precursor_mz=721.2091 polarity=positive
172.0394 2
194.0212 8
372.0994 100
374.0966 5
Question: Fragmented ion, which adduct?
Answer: [2M+Na]+
Question: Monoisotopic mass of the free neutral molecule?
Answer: 349.1096
Question: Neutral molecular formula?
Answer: C16H19N3O4S
Question: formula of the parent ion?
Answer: C32H38N6NaO8S2+
Question: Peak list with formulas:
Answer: 194.0212 C10H5NNaO2+
Question: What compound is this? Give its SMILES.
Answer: CS(=O)(=O)NC1CCCN(C(=O)c2cc3ccccc3[nH]c2=O)C1
Question: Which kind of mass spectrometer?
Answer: Bruker timsTOF Pro 2
Question: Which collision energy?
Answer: 60 eV
Question: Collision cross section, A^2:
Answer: 249.8
